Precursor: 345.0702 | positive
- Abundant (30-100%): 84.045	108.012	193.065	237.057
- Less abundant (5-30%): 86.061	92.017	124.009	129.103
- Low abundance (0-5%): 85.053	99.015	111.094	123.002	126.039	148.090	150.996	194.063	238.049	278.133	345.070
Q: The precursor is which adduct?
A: [M+H]+
Q: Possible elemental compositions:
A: C10H13N6O6P (-1.4 ppm), C12H16N4O4S2 (+4.7 ppm), C10H17ClF4O6 (-6.0 ppm); 122 CHNOPSFCl formulas within 10 ppm
Q: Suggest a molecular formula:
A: C12H16N4O4S2
Q: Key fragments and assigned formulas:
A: 193.065 C6H13N2O3S+, 108.012 C2H6NO2S+, 84.045 C4H6NO+
Q: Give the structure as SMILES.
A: CN(C)S(=O)(=O)N1CCOCC1c1nc(-c2cccs2)no1
Q: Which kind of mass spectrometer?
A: Bruker timsTOF Pro 2
Q: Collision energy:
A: stepped 20/40/60 eV
